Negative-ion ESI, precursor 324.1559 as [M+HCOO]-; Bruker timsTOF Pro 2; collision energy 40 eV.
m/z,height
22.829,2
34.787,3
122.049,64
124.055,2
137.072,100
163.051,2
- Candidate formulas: C12H23F2N3S (-1.4 ppm), C8H22N7O2P (+1.6 ppm), C14H21N3O3 (-2.1 ppm), C11H22FN3O4 (-6.2 ppm), C10H17N9O (+7.5 ppm); 11 CHNOPSFCl formulas within 10 ppm
- Molecular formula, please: C14H21N3O3
- IHD? 6
- Functional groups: urea, pyridine
- Annotated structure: Cc1cc(=O)n(C)cc1NC(=O)NC(C)C1CCCO1
- Library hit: 1-(1,4-dimethyl-6-oxo-1,6-dihydropyridin-3-yl)-3-[1-(oxolan-2-yl)ethyl]urea
